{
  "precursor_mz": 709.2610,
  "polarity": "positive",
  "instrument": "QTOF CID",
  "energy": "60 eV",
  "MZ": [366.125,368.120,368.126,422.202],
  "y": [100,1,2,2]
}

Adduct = [2M+Na]+
Formula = C18H21N3O2S
Fragments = 366.125 C18H21N3NaO2S+
Rdbe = 10
